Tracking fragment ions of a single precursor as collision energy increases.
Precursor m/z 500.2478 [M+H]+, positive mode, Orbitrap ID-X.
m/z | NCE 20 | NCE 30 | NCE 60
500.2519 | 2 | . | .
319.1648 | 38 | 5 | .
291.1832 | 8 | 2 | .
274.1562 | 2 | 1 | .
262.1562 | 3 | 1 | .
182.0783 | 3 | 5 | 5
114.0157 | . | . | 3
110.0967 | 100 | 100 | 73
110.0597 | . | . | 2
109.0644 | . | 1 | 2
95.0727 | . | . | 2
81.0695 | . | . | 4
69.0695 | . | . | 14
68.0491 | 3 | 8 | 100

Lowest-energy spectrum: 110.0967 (C7H12N+) on top. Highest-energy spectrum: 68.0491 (C4H6N+) on top.
Q: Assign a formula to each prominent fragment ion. 110.0967 C7H12N+, 69.0695 C5H9+, 68.0491 C4H6N+
Best-fit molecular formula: C23H32F3N5O4
Output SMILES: CC(C)(C)C(NC(=O)C(F)(F)F)C(=O)N1CC2C(C1C(=O)NC(C#N)CC1CCNC1=O)C2(C)C
Compound: Nirmatrelvir
